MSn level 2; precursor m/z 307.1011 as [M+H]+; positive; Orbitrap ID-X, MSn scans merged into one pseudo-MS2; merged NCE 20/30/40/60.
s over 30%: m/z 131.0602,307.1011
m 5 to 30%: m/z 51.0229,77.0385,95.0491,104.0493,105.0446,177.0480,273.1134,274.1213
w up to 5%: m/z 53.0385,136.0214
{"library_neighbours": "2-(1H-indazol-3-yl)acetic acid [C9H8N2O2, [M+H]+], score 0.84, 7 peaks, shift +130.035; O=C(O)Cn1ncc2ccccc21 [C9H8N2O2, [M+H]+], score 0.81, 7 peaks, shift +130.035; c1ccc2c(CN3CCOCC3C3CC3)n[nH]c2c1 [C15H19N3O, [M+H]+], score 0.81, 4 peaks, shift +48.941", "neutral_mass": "306.0939", "formula": "C17H14N4S", "fragments": "177.0480 C9H9N2S+; 131.0602 C8H7N2+; 77.0385 C6H5+", "smiles": "Cc1nc(SCc2nc3ccccc3[nH]2)c2ccccc2n1"}
